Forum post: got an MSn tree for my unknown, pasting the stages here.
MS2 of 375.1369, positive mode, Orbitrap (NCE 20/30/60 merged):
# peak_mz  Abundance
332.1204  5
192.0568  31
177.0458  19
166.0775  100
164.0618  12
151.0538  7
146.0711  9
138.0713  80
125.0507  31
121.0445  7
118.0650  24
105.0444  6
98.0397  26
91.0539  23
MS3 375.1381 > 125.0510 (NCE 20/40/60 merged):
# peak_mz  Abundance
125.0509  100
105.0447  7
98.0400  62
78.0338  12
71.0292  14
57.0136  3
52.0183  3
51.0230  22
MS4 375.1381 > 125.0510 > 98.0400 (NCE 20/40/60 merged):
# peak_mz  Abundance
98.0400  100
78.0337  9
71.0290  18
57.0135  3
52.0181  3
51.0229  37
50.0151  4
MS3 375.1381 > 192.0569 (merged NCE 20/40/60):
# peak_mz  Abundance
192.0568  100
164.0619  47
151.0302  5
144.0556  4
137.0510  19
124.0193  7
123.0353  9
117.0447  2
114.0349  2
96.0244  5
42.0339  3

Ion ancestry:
C17H17F2N6O2+ -(C11H11FN4O2)-> C6H6FN2+ -(CHN)-> C5H5FN+
adduct	[M+H]+
formula	C17H16F2N6O2
smiles	Cc1nnnn1-c1cc(NC(=O)NCC(O)c2ccc(F)cc2)ccc1F
